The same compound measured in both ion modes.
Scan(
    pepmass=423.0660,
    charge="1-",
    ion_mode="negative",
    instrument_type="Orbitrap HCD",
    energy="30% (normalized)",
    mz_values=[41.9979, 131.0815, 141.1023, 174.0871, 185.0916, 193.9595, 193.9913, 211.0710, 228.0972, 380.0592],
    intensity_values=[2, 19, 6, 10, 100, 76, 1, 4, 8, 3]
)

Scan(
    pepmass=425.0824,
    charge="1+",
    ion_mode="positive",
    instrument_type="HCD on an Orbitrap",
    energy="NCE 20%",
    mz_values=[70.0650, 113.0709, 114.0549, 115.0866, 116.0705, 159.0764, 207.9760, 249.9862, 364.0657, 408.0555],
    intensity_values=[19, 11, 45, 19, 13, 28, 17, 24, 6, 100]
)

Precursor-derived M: 424.0733 from 423.0660 as [M-H]-, 424.0751 from 425.0824 as [M+H]+.
formula	C17H21BrN4O4
fragments	from the [M-H]- precursor, 228.0972 C9H14N3O4-; 193.9595 C8H5BrN-; 185.0916 C8H13N2O3-; 174.0871 C6H12N3O3-; 131.0815 C5H11N2O2-
smiles	NC(=O)NCCCC(NC(=O)CCn1ccc2c(Br)cccc21)C(=O)O
name	EiM08-12025
